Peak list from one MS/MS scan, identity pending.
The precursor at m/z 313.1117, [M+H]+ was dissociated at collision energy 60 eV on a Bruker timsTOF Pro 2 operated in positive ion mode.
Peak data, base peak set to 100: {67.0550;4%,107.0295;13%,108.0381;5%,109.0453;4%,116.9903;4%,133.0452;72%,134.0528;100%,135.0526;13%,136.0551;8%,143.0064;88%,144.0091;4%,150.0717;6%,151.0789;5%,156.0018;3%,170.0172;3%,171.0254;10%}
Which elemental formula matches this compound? C15H18ClFN2O2. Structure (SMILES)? O=C(NC1CCOCC1)NC1CC1c1ccc(Cl)c(F)c1.
